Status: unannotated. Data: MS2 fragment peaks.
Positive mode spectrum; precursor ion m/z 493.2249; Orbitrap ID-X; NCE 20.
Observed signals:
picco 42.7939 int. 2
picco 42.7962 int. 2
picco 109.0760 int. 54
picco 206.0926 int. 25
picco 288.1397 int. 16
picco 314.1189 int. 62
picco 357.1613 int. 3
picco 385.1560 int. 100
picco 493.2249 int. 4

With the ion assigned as [M+H]+, the free molecule has mass 493.2249 - 1.0073 = 492.2176.
For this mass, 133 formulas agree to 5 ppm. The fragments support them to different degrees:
C19H31ClF2N8O3 +0.1 ppm, 99%
C18H31F2N8O4P +0.5 ppm, 99%
C27H29FN4O4 +0.7 ppm, 99%
C18H32N6O10 -0.7 ppm, 99%
C24H34Cl2N6O +1.0 ppm, 99%
Fragment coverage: C27H29FN4O4 equals C18H32N6O10. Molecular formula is C27H29FN4O4 (+0.7 ppm, RDBE 15).
Interpretation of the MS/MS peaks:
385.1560 C21H22FN2O4+, loss of C6H8N2
314.1189 C18H17FNO3+, loss of C9H13N3O
288.1397 C17H19FNO2+, loss of C10H11N3O2
206.0926 C10H12N3O2+, loss of C17H18FNO2
109.0760 C6H9N2+, loss of C21H21FN2O4
Likely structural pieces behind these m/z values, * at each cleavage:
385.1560 *C(=O)C(C)NC(=O)N1CCc2cc(OC)c(OC)cc2C1c1ccc(F)cc1
314.1189 *C(=O)N1CCc2cc(OC)c(OC)cc2C1c1ccc(F)cc1
288.1397 *N1CCc2cc(OC)c(OC)cc2C1c1ccc(F)cc1
206.0926 *C(=O)NC(C)C(=O)NCc1ccccn1
We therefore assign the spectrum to COc1cc2c(cc1OC)C(c1ccc(F)cc1)N(C(=O)NC(C)C(=O)NCc1ccccn1)CC2, a compound of formula C27H29FN4O4.
